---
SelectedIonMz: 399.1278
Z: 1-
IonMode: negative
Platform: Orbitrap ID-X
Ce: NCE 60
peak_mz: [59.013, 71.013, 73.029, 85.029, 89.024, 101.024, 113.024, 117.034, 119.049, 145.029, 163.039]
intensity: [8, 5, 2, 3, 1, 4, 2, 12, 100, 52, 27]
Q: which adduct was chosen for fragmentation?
[M-H]-
Deduce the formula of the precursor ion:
C18H23O10-
Label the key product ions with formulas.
163.039 C9H7O3-; 145.029 C9H5O2-; 119.049 C8H7O-
From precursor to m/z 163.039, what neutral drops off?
C9H16O7
Any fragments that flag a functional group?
163.039 = coumarate; 59.013 = acetate or sugar cross-ring ion
Proposed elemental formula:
C18H24O10
How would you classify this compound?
Lipids and lipid-like molecules > Glycerolipids
Predicted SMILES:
O=C(C=Cc1ccc(O)cc1)OCC(O)COC1OC(CO)C(O)C(O)C1O
Title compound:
Regaloside A
